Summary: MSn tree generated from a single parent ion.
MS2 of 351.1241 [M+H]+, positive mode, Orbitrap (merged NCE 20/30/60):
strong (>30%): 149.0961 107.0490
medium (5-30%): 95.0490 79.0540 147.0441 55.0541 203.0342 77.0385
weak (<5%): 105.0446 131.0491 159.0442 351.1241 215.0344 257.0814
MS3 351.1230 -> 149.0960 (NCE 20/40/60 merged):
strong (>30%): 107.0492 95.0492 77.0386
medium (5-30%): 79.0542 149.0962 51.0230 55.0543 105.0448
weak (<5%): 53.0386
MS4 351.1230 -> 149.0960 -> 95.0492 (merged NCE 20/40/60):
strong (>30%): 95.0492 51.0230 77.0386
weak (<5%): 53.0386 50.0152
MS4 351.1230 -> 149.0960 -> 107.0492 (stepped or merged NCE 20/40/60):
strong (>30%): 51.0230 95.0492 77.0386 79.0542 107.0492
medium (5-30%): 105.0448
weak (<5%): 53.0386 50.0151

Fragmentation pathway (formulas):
C21H19O5+ -(C11H6O4)-> C10H13O+ -(C4H6)-> C6H7O+
C21H19O5+ -(C11H6O4)-> C10H13O+ -(C3H6)-> C7H7O+
Question: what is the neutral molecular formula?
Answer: C21H18O5
Question: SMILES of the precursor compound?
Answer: O=c1ccc2c(OCCCCOc3ccccc3)c3ccoc3cc2o1
Question: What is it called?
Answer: 5-(4-Phenoxybutoxy)psoralen
